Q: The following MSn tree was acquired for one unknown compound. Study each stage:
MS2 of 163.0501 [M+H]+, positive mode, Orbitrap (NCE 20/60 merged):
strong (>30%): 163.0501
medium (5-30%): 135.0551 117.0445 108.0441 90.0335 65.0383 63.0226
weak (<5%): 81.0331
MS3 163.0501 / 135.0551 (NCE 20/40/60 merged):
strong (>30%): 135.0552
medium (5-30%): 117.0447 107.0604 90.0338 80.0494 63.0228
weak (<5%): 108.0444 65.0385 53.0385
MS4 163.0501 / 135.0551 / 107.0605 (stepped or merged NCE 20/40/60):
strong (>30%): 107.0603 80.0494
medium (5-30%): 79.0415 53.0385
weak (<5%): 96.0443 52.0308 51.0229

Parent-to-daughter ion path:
C8H7N2O2+, minus CO gives C7H7N2O+, minus CO gives C6H7N2+
{"formula": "C8H6N2O2", "smiles": "O=C(O)c1cccn2ccnc12"}
